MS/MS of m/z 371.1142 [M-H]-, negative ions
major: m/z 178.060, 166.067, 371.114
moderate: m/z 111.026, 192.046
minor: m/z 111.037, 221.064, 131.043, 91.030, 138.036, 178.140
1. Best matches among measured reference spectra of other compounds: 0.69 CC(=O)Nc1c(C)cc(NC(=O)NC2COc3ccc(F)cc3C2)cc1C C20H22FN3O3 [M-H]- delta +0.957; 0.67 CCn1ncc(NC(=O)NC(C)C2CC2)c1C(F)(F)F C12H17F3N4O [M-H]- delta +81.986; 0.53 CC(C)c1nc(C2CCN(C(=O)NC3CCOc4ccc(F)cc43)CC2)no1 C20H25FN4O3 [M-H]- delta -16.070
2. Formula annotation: C16H16F4N4O2
3. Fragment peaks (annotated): 178.060 C6H7F3N3-, 166.067 C9H9FNO-, 111.026 C6H4FO-
4. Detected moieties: urea, benzene ring, pyrazole, trifluoromethyl, aryl fluoride
5. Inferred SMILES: CCn1ncc(NC(=O)NC2CCOc3c(F)cccc32)c1C(F)(F)F
6. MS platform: Bruker timsTOF Pro 2
7. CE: 20 eV
8. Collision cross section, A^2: 184.2
